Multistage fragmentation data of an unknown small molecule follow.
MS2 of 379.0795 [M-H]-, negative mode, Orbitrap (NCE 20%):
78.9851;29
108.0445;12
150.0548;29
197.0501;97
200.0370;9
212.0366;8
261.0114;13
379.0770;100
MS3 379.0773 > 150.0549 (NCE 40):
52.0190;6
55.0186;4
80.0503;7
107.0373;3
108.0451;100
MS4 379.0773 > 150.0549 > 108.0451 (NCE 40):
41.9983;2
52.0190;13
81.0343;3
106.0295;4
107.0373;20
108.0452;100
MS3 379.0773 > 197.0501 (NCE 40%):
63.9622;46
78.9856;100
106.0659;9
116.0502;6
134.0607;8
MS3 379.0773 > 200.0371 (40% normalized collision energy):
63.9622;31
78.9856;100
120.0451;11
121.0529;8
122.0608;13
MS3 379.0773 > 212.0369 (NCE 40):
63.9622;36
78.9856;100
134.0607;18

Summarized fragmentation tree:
C17H19N2O4S2- -(C8H8NO2S)-> C9H11NO2S-
FORMULA: C17H20N2O4S2
SMILES: Cc1ccc(S(=O)(=O)N2CCc3ccccc32)c(C)c1NS(C)(=O)=O
